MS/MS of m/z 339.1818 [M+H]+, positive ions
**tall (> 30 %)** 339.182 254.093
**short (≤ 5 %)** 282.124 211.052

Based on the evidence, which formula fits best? C19H22N4O2. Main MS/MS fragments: 254.093 C14H12N3O2+. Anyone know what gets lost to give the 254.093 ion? C5H11N. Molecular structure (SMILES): CCN(CCNC(=O)c1c[nH]nc1-c1cc2ccccc2o1)C1CC1. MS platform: Bruker timsTOF Pro 2. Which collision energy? 20 eV. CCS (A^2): 183.9.
